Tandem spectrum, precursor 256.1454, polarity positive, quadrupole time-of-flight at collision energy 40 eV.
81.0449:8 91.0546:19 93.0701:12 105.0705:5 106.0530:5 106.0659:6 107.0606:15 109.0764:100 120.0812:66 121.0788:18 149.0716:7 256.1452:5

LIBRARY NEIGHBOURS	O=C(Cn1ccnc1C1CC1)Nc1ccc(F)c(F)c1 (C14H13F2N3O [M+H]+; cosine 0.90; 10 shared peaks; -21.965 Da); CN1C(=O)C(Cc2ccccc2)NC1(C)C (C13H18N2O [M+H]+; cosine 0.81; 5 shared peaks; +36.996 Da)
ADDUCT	[M+H]+
CANDIDATE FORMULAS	C14H22ClNO (-3.4 ppm), C15H17N3O (+3.8 ppm), C11H23ClFNO2 (-7.9 ppm), C12H21N3OS (-9.4 ppm); 12 CHNOPSFCl formulas within 10 ppm
FORMULA	C15H17N3O
FRAGMENTS	120.0812 C8H10N+, 109.0764 C6H9N2+, 91.0546 C7H7+
SMILES	c1cn(CC(=O)Nc2ccccc2C)c(C2CC2)n1
NAME	2-(2-cyclopropyl-1H-imidazol-1-yl)-N-(2-methylphenyl)acetamide
